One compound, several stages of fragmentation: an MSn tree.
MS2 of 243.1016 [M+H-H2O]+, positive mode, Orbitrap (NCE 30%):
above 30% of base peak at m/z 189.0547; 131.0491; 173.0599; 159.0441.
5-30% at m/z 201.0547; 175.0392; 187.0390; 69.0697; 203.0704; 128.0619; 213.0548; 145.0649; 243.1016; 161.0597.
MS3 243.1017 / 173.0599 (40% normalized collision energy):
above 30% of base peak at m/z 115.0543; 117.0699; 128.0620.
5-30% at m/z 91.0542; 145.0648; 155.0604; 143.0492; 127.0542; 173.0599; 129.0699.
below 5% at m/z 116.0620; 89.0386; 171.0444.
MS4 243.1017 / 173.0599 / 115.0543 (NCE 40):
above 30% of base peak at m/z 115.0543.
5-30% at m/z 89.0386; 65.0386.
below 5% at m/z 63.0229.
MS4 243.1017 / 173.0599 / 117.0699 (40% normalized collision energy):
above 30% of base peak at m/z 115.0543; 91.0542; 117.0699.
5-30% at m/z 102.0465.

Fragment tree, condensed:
C15H15O3+, minus C4H6O gives C11H9O2+, minus C2H2O2 gives C9H7+
C15H15O3+, minus C4H6O gives C11H9O2+, minus C2O2 gives C9H9+
{"formula": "C15H16O4", "class": "Phenylpropanoids and polyketides > Coumarins and derivatives", "smiles": "C=C(C)C(O)Cc1c(OC)ccc2ccc(=O)oc12", "name": "Auraptenol"}
